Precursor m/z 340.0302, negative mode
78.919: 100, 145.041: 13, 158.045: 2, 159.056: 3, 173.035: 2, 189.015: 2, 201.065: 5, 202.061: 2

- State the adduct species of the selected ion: [M-H]-
- Formula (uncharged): C13H16BrN3O3
- Assigned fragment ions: 159.056 C9H7N2O-; 145.041 C8H5N2O-; 78.919 Br-
- Identify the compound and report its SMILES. NC(=O)CC1(O)CCCN(C(=O)c2ccncc2Br)C1
- Which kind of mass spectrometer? Bruker timsTOF Pro 2
- Collision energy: 40 eV
- CCS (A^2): 164.3
